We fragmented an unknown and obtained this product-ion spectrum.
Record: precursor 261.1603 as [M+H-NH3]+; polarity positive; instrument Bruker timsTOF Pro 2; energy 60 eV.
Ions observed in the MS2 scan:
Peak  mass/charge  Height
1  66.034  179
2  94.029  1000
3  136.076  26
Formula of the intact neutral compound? C15H23N3O2
Propose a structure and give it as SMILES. CC(C)n1cccc1C(=O)N(C)C1(C(N)=O)CCCC1
